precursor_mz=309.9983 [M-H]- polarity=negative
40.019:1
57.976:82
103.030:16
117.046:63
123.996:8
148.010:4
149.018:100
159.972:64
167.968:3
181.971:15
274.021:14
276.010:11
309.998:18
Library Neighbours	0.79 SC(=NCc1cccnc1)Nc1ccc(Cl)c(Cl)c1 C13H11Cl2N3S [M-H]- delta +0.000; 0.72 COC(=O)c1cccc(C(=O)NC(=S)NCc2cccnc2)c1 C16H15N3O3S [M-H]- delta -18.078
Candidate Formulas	C9H6N5O6P (0.0 ppm), C10H6ClN5O5 (-0.5 ppm), C7H10Cl2F3N3O3 (+1.4 ppm), C13H11Cl2N3S (+1.6 ppm), C12H5N7S2 (+2.5 ppm); 32 CHNOPSFCl formulas within 5 ppm
Formula	C13H11Cl2N3S
Fragments	159.972 C6H4Cl2N-; 149.018 C7H5N2S-; 57.976 CNS-
Smiles	N(Cc1ccncc1)C(=S)Nc1ccc(Cl)cc1Cl
Name	1-(2,4-dichlorophenyl)-3-(pyridin-4-ylmethyl)thiourea
Instrument	Orbitrap ID-X, MSn scans merged into one pseudo-MS2
Collision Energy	stepped or merged NCE 15/20/40/60
